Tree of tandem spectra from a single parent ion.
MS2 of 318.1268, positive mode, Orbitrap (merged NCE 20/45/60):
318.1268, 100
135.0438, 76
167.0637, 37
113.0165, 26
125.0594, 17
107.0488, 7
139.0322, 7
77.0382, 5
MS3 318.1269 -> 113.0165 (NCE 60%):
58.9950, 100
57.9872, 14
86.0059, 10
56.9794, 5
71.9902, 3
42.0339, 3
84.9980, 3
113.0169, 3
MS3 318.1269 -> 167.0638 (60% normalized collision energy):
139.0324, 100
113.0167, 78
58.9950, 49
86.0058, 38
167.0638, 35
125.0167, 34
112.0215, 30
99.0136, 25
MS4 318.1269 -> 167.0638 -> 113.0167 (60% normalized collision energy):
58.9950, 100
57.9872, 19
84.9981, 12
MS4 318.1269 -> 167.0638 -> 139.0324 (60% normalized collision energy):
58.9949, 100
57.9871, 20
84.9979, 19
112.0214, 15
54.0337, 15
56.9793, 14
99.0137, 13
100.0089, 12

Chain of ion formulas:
C16H20N3O2S+ -(C12H15NO2)-> C4H5N2S+
C16H20N3O2S+ -(C8H9NO2)-> C8H11N2S+ -(C4H6)-> C4H5N2S+
C16H20N3O2S+ -(C8H9NO2)-> C8H11N2S+ -(C2H4)-> C6H7N2S+
Question: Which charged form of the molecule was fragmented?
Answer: [M+H]+
Question: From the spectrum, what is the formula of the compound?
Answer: C16H19N3O2S
Question: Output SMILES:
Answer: COc1cccc(C(=O)NCC2CCCN2c2nccs2)c1
